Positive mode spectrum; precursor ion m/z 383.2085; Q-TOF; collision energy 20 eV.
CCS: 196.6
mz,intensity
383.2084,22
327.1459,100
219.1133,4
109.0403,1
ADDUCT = [M+H]+
PRECURSOR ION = C21H27N4O3+
NEUTRAL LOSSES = C4H8 (butene) to 327.1459
FORMULA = C21H26N4O3
RDBE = 11
GROUPS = amide; carbamate; benzene ring; pyrazole
SMILES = Cc1cc(C(=O)N2CCc3c(cccc3N3CCOC3=O)C2)nn1C(C)(C)C
